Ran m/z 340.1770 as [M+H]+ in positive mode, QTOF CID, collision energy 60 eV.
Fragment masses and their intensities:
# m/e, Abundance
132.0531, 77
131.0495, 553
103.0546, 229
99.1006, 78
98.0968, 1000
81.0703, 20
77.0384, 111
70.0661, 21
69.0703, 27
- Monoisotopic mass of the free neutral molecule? 339.1695
- Calculated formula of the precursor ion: C18H22N5O2+
- Which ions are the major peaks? 131.0495 C9H7O+; 103.0546 C8H7+; 98.0968 C6H12N+
- Give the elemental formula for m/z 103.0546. C8H7+
- Loss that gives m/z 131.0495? C9H15N5O
- Any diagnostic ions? 77.0384 = phenyl
- Give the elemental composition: C18H21N5O2
- From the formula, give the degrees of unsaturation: 11
- What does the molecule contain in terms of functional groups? urea; benzene ring; piperidine; furan
- SMILES: O=C(NCc1coc2ccccc12)N1CCC(Cn2cnnc2)CC1
